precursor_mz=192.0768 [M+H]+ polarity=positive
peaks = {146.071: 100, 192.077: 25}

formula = C9H9N3O2
fragments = 146.071 C8H8N3+
rdbe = 7
smiles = Cc1cnc2c(cnn2CC(=O)O)c1
instrument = Orbitrap ID-X
collision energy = NCE 20%
